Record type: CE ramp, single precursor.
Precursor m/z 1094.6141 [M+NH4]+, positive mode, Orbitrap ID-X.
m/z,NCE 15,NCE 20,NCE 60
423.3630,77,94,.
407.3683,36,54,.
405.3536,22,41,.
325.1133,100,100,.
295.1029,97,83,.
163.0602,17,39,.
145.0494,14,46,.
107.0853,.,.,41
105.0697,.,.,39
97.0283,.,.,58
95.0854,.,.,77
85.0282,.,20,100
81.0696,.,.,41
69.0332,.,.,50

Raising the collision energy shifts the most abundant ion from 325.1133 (C12H21O10+) to 85.0282 (C4H5O2+).
Q: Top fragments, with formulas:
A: 325.1133 C12H21O10+; 295.1029 C11H19O9+; 163.0602 C6H11O5+; 145.0494 C6H9O4+; 97.0283 C5H5O2+; 85.0282 C4H5O2+; 81.0696 C6H9+; 69.0332 C4H5O+
Q: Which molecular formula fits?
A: C53H88O22
Q: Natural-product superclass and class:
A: Terpenoids; Triterpenoids
Q: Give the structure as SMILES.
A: CC1(C)CCC2(COC3OC(CO)C(O)C(O)C3O)C(O)CC3(C)C(=CCC4C5(C)CCC(OC6OC(COC7OC(COC8OCC(O)C(O)C8O)C(O)C(O)C7O)C(O)C(O)C6O)C(C)(C)C5CCC43C)C2C1
